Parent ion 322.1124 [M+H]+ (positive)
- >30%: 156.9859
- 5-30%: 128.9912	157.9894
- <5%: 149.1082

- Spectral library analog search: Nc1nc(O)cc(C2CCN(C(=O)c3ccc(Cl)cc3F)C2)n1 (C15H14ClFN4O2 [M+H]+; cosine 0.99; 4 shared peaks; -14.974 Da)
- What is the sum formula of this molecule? C16H17ClFN3O
- Interpreted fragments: 156.9859 C7H3ClFO+, 128.9912 C6H3ClF+
- Which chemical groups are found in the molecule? amide; benzene ring; pyrrolidine; pyrazole; aryl fluoride; aryl chloride
- What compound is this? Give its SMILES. Cc1n[nH]c(C)c1C1CCCN1C(=O)c1ccc(F)cc1Cl
- Identify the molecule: 4-[1-(2-chloro-4-fluorobenzoyl)pyrrolidin-2-yl]-3,5-dimethyl-1H-pyrazole
- MS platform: Bruker timsTOF Pro 2
- Collision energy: 40 eV
- Collision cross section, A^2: 172.4
